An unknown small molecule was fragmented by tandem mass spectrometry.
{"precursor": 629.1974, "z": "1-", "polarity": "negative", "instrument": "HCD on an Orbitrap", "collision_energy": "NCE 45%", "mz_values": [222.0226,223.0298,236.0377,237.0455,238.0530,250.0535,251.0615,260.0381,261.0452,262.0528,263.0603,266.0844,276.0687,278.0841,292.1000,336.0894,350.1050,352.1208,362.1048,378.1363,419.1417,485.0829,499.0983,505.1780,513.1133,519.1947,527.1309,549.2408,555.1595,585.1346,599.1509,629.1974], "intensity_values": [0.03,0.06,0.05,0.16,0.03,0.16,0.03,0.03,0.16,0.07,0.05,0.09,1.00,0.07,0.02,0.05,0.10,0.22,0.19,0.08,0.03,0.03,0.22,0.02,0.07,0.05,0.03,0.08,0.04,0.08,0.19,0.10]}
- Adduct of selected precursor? [M-H]-
- Empirical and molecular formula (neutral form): C31H38N2O8S2
- Predicted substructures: carboxylic acid, aniline nitrogen, sulfonic acid, benzene ring
- Propose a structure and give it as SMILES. CCN1C(=CC=CC2=[N+](CCCCCC(=O)O)c3ccc(S(=O)(=O)O)cc3C2(C)C)C(C)(C)c2cc(S(=O)(=O)[O-])ccc21
